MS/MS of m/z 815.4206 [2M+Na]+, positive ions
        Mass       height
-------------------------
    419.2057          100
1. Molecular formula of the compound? C22H28N4O3
2. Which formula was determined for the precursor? C44H56N8NaO6+
3. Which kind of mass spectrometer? Bruker timsTOF Pro 2
4. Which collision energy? 60 eV
5. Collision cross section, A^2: 288.6
